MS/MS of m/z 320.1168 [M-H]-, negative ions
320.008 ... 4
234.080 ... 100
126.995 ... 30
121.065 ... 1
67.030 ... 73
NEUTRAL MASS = 321.1244
FORMULA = C16H20ClN3O2
SMILES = CC(C)(Oc1ccc(Cl)cc1)C(=O)NCCCn1ccnc1
INSTRUMENT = Orbitrap ID-X
COLLISION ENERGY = merged NCE 20/30/60
